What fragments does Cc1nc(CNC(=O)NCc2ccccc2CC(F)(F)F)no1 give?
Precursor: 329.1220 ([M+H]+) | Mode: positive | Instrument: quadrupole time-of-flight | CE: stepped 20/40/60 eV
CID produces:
>30%: 114.067 [C4H8N3O+] 133.045 [C9H6F+] 173.058 [C9H8F3+] | 5-30%: 153.051 [C9H7F2+]
